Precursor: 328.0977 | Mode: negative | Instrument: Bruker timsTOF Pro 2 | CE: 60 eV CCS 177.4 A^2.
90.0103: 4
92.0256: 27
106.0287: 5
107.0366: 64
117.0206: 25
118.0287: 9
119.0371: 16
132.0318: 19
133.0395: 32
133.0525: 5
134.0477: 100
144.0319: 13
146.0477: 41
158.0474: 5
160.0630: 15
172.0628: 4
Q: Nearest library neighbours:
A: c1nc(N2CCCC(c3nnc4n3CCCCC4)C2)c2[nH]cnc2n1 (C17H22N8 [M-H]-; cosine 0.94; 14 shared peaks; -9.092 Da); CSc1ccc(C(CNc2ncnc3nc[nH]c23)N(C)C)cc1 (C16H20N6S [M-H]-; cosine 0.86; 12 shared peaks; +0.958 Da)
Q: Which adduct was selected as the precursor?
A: [M-H]-
Q: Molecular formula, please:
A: C16H16ClN5O
Q: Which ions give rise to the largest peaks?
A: 146.0477 C6H4N5-, 134.0477 C5H4N5-, 117.0206 C5HN4-
Q: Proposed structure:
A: OCC1CN(c2ncnc3nc[nH]c23)CC1c1ccc(Cl)cc1
